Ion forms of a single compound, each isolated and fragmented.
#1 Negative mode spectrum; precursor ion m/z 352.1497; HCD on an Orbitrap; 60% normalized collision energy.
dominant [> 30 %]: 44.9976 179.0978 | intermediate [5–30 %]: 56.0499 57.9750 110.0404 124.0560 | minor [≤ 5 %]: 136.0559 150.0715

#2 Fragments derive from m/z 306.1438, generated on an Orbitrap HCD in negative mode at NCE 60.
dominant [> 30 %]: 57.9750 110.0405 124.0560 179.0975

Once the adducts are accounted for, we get 307.1515 from 352.1497 as [M+HCOO]-, 307.1511 from 306.1438 as [M-H]-.
FORMULA: C16H22FN3S
FRAGMENTS: from the [M-H]- precursor, 179.0975 C10H12FN2-, 124.0560 C7H7FN-, 110.0405 C6H5FN-, 57.9750 CNS-
SMILES: Fc1ccc(N2CCN(C(=S)NC3CCCC3)CC2)cc1
NAME: N-cyclopentyl-4-(4-fluorophenyl)piperazine-1-carbothioamide
